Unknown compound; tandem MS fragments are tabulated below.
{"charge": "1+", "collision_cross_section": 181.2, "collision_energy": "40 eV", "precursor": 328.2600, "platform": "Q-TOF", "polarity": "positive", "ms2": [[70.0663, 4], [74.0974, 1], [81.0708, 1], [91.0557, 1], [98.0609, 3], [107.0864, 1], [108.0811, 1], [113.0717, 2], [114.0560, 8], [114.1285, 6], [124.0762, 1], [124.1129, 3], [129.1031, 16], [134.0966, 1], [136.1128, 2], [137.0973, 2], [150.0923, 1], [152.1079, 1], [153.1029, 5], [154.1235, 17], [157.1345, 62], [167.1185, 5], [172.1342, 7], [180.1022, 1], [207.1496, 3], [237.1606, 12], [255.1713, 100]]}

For [M+H]+ the neutral molecule weighs 328.2600 - 1.0073 = 327.2527.
Only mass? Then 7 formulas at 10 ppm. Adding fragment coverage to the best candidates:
C17H33N3O3 +1.6 ppm, 91%
C15H30FN7 -6.0 ppm, 9%
C10H30FN9O2 +6.3 ppm, 40%
C13H29N9O +9.8 ppm, 56%
For C17H33N3O3, m/z 255.1713 corresponds to C13H23N2O3+; C13H29N9O offers no such fragment.
Fragment-based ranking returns C17H33N3O3; error = +1.6 ppm, RDBE = 3.
Formulas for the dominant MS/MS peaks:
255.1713 C13H23N2O3+, loss of diethylamine (C4H11N)
237.1606 C13H21N2O2+, loss of C4H13NO
157.1345 C8H17N2O+, loss of C9H17NO2
154.1235 C9H16NO+, loss of C8H18N2O2
129.1031 C6H13N2O+, loss of C11H21NO2
Which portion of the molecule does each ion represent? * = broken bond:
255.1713 *C(C)CNC(=O)N1CCCC1C1COCCC1O
237.1606 *C(C)CNC(=O)N1CCCC1C1COCCC1*
157.1345 *C(=O)NCC(C)N(CC)CC
154.1235 *C1CCOCC1C1CCCN1*
Everything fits CCN(CC)C(C)CNC(=O)N1CCCC1C1COCCC1O, a C17H33N3O3 molecule.
